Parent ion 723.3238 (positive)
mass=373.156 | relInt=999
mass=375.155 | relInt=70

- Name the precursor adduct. [2M+Na]+
- State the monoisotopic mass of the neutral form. 350.1664
- Provide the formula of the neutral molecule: C18H26N2O3S
- Elemental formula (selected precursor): C36H52N4NaO6S2+
- Top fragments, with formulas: 373.156 C18H26N2NaO3S+
- Which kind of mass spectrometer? Bruker timsTOF Pro 2
- Which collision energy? 20 eV
- Collision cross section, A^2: 263.2
